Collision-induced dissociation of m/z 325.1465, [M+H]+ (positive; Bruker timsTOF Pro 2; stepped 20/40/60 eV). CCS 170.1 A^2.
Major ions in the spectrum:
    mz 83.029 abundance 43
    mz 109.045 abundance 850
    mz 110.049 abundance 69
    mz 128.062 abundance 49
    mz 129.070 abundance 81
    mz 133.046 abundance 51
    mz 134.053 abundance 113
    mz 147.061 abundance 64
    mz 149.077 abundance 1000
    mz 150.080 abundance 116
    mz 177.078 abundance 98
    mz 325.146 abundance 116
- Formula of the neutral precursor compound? C18H17FN4O
- Candidate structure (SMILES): n1ccn2ccnc2c1C(=O)N(C)C(c1ccc(F)cc1)C1CC1
